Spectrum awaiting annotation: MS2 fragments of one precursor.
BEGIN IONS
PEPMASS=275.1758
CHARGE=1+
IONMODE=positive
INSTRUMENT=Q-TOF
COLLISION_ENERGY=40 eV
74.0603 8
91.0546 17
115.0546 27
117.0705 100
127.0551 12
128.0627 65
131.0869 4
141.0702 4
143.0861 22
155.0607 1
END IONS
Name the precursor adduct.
[M+H]+
Provide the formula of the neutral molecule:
C16H22N2O2
Structure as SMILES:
O=C(NC(C)C=C)NC1CCOC(c2ccccc2)C1
